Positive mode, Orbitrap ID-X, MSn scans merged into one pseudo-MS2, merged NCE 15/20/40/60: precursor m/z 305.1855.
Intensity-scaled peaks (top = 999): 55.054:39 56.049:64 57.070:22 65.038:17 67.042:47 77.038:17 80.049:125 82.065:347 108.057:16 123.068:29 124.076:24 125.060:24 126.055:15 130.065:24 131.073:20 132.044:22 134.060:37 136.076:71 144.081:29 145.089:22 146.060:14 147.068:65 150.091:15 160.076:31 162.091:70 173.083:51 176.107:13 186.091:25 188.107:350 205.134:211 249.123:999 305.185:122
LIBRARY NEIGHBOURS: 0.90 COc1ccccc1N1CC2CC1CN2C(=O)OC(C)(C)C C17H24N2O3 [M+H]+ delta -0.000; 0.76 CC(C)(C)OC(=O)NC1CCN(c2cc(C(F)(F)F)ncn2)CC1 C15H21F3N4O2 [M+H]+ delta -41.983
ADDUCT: [M+H]+
CANDIDATE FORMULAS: C15H26F2N2S (-0.8 ppm), C17H24N2O3 (-1.5 ppm), C17H27ClF2 (+4.2 ppm); 8 CHNOPSFCl formulas within 5 ppm
FORMULA: C17H24N2O3
PRECURSOR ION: C17H25N2O3+
FRAGMENTS: 249.123 C13H17N2O3+; 188.107 C12H14NO+; 82.065 C5H8N+
NEUTRAL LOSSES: C4H8 (butene) to 249.123
SMILES: COc1cccc(N2CC3CC2CN3C(=O)OC(C)(C)C)c1
